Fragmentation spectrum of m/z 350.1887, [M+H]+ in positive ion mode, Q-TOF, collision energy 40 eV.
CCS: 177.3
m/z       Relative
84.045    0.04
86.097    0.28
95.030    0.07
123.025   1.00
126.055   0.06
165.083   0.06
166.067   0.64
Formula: C18H24FN3O3
Smiles: CC(C)CN1CC(C(=O)NCCNC(=O)c2ccccc2F)CC1=O
